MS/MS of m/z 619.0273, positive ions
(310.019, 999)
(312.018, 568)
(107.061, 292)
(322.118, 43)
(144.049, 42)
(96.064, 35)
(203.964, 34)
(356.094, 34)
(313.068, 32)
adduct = [2M+H]+
formula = C12H12BrN3O2
fragments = 310.019 C12H13BrN3O2+; 203.964 C6H7BrNO2+; 107.061 C6H7N2+
rdbe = 8
groups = amide; furan; aryl bromide
smiles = Cc1cc(Br)oc1C(=O)NCCc1ccnnc1
instrument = Bruker timsTOF Pro 2
collision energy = stepped 20/40/60 eV
ccs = 223.8
